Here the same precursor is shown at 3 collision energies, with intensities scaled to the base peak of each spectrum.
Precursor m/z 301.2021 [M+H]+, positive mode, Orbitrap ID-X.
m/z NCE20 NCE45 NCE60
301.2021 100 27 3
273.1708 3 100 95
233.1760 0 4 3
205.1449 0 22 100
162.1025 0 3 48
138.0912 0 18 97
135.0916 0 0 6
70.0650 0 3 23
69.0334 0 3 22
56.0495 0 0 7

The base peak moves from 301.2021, C17H25N4O+, at the lowest energy to 205.1449, C11H17N4+, at the highest.
FRAGMENTS	273.1708 C15H21N4O+, 205.1449 C11H17N4+, 162.1025 C9H12N3+, 138.0912 C8H12NO+, 70.0650 C4H8N+, 69.0334 C4H5O+
FORMULA	C17H24N4O
SMILES	c1(C2CCC2)cc(N2CCN(C(=O)C3CC3)CC2)nc(C)n1
NAME	4-cyclobutyl-6-(4-cyclopropanecarbonylpiperazin-1-yl)-2-methylpyrimidine
